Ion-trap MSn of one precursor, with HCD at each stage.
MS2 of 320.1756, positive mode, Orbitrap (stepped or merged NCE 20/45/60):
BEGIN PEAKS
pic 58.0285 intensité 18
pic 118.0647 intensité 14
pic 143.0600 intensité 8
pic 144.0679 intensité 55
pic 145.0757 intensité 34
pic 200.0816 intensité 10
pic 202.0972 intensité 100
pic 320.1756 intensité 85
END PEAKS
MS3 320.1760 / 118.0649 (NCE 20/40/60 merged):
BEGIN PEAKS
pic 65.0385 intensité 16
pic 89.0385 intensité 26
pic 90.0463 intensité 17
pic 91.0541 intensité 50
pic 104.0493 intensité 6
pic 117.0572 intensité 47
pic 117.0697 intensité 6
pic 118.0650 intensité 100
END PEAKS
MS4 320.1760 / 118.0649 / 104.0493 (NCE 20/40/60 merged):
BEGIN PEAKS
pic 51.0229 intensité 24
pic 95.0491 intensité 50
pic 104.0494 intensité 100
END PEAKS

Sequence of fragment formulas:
C20H22N3O+, minus C12H14N2O gives C8H8N+, minus CH2 gives C7H6N+
Adduct	[M+H]+
Formula	C20H21N3O
Smiles	CN(C(=O)c1ccc(-n2ccnc2)cc1)C(C)c1ccc(C)cc1
